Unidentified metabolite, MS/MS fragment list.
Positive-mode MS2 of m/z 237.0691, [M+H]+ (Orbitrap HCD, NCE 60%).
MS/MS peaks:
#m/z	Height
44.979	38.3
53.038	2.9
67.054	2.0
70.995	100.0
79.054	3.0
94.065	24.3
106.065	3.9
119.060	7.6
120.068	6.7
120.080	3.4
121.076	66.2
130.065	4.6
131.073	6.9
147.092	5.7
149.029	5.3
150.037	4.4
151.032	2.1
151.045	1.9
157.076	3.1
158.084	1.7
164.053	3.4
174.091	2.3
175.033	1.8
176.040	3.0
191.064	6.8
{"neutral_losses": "CH2O2 (formic acid (or H2O + CO)) to 191.064", "formula": "C11H12N2O2S", "smiles": "Cc1ccc(C)n1-c1nc(CC(=O)O)cs1", "name": "2-[2-(2,5-dimethyl-1H-pyrrol-1-yl)-1,3-thiazol-4-yl]acetic acid"}
